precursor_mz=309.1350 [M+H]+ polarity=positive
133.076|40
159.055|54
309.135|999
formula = C17H16N4O2
fragments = 159.055 C9H7N2O+, 133.076 C8H9N2+
rdbe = 12
smiles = CC(=O)Nc1ccc(NC(=O)c2cccc3ncn(C)c23)cc1
instrument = Orbitrap ID-X
collision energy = 20% (normalized)
